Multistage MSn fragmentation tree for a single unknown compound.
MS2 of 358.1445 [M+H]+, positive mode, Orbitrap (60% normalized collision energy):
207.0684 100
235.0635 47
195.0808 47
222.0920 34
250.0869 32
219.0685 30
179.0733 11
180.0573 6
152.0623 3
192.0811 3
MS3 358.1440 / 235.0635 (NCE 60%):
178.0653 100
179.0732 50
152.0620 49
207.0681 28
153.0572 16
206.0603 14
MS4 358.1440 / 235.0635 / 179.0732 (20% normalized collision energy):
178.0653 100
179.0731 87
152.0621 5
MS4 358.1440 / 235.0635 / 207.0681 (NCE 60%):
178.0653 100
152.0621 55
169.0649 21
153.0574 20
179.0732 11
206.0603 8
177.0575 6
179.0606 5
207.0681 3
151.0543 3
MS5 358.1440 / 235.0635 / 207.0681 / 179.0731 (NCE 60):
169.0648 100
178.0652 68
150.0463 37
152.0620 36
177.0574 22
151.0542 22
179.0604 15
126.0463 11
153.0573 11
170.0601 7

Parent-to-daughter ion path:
C23H20NO3+, minus C8H11O gives C15H9NO2+, minus C2O2 gives C13H9N+
C23H20NO3+, minus C8H11O gives C15H9NO2+, minus CO gives C14H9NO+, minus CO gives C13H9N+
Q: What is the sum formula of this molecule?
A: C23H19NO3
Q: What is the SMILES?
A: COc1ccc(C(=C2C(=O)Nc3ccccc32)c2ccc(OC)cc2)cc1
